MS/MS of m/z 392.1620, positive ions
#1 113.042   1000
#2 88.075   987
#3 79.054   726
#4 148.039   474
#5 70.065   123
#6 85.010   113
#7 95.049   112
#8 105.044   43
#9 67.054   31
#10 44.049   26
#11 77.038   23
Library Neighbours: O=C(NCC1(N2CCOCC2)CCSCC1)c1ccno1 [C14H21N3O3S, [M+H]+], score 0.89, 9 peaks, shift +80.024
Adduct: [M+H]+
Formula: C19H25N3O4S
Fragments: 148.039 C8H6NO2+, 113.042 C6H9S+, 95.049 C6H7O+, 88.075 C4H10NO+, 85.010 C4H5S+, 70.065 C4H8N+
Groups: amide; tertiary amine; thioether; benzene ring; morpholine
Smiles: O=c1oc2ccccc2n1CC(=O)NCC1(N2CCOCC2)CCSCC1
Instrument: Orbitrap ID-X
Collision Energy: NCE 60%
